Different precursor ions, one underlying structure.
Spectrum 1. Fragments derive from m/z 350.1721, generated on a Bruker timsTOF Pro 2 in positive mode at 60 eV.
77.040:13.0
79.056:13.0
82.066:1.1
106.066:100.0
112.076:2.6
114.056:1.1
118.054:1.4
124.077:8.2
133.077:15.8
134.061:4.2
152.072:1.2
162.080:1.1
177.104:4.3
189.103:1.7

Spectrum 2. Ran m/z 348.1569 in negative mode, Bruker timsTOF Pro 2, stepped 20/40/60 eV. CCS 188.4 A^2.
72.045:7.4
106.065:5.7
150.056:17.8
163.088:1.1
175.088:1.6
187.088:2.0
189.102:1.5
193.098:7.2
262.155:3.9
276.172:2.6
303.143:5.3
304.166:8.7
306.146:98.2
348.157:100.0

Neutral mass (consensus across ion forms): 349.1648 from 350.1721 as [M+H]+; 349.1642 from 348.1569 as [M-H]-
formula	C17H23N3O5
fragments	from the [M+H]+ precursor, 177.104 C10H13N2O+; 133.077 C8H9N2+; 124.077 C7H10NO+; 106.066 C7H8N+; 77.040 C6H5+
smiles	CCc1ccnc(C(=O)N2CCOC(CN(CC(=O)O)C(C)=O)C2)c1
